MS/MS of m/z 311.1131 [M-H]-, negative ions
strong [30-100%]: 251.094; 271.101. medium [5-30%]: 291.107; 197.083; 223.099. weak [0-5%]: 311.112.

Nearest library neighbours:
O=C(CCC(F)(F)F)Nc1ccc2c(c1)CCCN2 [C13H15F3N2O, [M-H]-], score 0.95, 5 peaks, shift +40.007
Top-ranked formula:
C14H15F3N4O
Parent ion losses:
FH (hydrogen fluoride) to 291.107
Which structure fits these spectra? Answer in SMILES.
Cn1cc(Nc2cccc(NC(=O)CCC(F)(F)F)c2)cn1
MS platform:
Bruker timsTOF Pro 2
Which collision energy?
20 eV
Collision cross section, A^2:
172.5
